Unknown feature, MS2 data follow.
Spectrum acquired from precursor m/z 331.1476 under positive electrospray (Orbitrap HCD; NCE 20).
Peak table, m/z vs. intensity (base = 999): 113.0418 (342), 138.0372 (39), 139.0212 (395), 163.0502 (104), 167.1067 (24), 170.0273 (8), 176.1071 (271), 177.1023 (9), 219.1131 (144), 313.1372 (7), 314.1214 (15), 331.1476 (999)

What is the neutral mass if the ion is [M+H]+? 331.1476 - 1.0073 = 330.1403 Da.
Formula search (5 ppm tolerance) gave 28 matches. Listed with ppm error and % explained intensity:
C9H24FN6O2PS 0.0 ppm, 60%
C18H22N2O2S +0.4 ppm, 100%
C8H20F2N8O2S +1.6 ppm, 60%
C15H23FN2O3S -3.1 ppm, 100%
Coverage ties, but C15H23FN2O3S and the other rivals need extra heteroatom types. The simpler C18H22N2O2S is right (+0.4 ppm; RDBE 9).
Fragment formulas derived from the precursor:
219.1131 C12H15N2O2+, loss of C6H8S
176.1071 C11H14NO+, loss of C7H9NOS
163.0502 C8H7N2O2+, loss of C10H16S
139.0212 C7H7OS+, loss of C11H16N2O
113.0418 C6H9S+, loss of C12H14N2O2
Substructures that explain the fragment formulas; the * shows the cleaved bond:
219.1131 *C(=O)NN=Cc1cccc(OCCCC)c1
176.1071 *N=Cc1cccc(OCCCC)c1
163.0502 *Oc1cccc(C=NNC(*)=O)c1
139.0212 *C(=O)c1csc(C)c1C
Which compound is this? N'-(3-butoxybenzylidene)-4,5-dimethyl-3-thiophenecarbohydrazide, C18H22N2O2S, SMILES CCCCOc1cccc(C=NNC(=O)c2csc(C)c2C)c1.
